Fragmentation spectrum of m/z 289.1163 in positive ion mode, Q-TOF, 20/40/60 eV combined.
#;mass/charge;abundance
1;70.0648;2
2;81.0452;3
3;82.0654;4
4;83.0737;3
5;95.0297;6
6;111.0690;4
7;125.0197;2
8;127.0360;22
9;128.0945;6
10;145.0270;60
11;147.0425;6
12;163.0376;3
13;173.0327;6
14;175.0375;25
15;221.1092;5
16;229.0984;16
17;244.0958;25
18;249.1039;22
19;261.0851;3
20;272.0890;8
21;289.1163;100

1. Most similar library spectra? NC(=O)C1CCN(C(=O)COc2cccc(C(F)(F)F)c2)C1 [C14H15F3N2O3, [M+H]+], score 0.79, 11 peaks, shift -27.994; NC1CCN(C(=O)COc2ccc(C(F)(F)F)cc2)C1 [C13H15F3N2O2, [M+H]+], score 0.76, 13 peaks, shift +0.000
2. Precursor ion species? [M+H]+
3. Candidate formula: C13H15F3N2O2
4. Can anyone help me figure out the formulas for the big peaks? 272.0890 C13H13F3NO2+; 249.1039 C13H14FN2O2+; 244.0958 C12H13F3NO+; 229.0984 C13H13N2O2+; 175.0375 C8H6F3O+; 147.0425 C7H6F3+; 145.0270 C7H4F3+; 128.0945 C6H12N2O+
5. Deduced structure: NC1CCN(C(=O)COc2cccc(C(F)(F)F)c2)C1
